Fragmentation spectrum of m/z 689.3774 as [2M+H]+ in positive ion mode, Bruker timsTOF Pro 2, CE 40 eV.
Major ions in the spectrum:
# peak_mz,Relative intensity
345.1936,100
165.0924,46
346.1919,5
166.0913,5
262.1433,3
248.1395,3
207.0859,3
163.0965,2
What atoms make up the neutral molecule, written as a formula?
C18H24N4O3
Which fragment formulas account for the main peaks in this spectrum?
345.1936 C18H25N4O3+, 165.0924 C10H13O2+
Which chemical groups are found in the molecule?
amide, pyrrolidine, furan, pyrazole
Best-matching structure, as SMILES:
Cc1oc(C(C)(C)C)cc1C(=O)N1CCC(C(=O)Nc2cn[nH]c2)C1
